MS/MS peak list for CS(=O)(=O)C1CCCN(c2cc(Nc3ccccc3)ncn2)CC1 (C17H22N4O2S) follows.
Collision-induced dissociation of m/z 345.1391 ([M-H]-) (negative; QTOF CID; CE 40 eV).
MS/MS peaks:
63.963|33.0 O2S-
78.986|100.0 CH3O2S-
117.044|3.0
183.067|2.6 C10H7N4-
185.083|13.9 C10H9N4-
185.089|8.8 C7H13N4S-
185.094|2.0
197.083|29.1 C11H9N4-
265.147|88.3 C16H17N4-
Collision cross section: 186.5
